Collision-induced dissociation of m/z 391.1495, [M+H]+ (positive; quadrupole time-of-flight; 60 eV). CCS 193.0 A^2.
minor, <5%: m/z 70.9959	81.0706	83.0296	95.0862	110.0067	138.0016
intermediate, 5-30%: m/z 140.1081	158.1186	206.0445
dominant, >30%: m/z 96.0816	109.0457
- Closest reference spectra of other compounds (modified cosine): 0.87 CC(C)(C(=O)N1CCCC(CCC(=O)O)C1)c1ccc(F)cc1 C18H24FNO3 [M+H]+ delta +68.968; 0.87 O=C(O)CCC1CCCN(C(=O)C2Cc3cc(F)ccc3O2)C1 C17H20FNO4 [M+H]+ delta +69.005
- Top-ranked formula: C20H23FN2O3S
- Can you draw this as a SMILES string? O=C(O)CCC1CCCN(C(=O)Cc2csc(Cc3ccc(F)cc3)n2)C1
